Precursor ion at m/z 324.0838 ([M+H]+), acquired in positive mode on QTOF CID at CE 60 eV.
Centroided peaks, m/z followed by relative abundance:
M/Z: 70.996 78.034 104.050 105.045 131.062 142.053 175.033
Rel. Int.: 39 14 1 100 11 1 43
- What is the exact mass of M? 323.0762
- Any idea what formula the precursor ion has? C14H18N3O2S2+
- Fragment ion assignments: 175.033 C9H7N2S+; 78.034 C5H4N+; 70.996 C3H3S+
- Write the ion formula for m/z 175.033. C9H7N2S+
- Single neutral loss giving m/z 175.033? C5H11NO2S
- Candidate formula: C14H17N3O2S2
- RDBE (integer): 8
- List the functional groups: secondary amine, pyridine, thiazole
- What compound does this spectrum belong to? 3-methyl-3-({[2-(pyridin-2-yl)-1,3-thiazol-4-yl]methyl}amino)-1lambda6-thiolane-1,1-dione
- Candidate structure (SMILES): CC1(NCc2csc(-c3ccccn3)n2)CCS(=O)(=O)C1
